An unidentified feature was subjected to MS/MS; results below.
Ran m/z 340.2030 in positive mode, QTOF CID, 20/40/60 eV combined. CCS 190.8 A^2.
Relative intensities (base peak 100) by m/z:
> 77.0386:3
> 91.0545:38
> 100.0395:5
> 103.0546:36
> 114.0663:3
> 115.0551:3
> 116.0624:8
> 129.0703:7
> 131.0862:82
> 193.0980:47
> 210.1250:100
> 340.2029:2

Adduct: [M+H]+
Neutral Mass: 339.1947
Precursor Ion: C20H26N3O2+
Formula: C20H25N3O2
Rdbe: 10
Groups: amide; benzene ring
Smiles: O=C(CCc1nnc(C2CCCC2)o1)NC1(c2ccccc2)CCC1
